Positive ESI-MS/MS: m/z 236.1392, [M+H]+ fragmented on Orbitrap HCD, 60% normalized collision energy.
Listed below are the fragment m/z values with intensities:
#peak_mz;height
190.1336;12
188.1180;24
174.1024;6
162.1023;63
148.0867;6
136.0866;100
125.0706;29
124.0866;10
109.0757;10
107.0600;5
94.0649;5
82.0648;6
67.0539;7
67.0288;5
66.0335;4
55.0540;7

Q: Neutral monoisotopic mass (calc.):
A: 235.1321
Q: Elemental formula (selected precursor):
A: C12H18N3O2+
Q: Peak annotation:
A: 188.1180 C11H14N3+; 162.1023 C9H12N3+; 136.0866 C7H10N3+
Q: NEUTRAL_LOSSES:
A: C3H6O2 (C3H6O2 (methyl acetate or propionic acid)) to 162.1023
Q: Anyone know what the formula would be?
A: C12H17N3O2
Q: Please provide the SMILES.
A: Cc1cc(C)nc(N2CCC(C(=O)O)CC2)n1
